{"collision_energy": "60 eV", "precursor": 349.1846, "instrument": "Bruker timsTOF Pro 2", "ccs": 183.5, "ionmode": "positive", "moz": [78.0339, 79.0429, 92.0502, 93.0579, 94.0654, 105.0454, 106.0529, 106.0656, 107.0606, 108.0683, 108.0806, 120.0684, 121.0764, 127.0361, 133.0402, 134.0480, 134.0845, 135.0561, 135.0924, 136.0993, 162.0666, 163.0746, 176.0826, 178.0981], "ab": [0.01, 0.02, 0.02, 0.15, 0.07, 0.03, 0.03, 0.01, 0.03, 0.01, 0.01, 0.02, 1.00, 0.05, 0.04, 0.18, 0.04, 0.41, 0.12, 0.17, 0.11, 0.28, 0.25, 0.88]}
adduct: [M+H]+
neutral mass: 348.1762
formula: C18H22F2N4O
smiles: CCN(Cc1c(F)cccc1F)C(=O)NCc1ccc(N(C)C)nc1
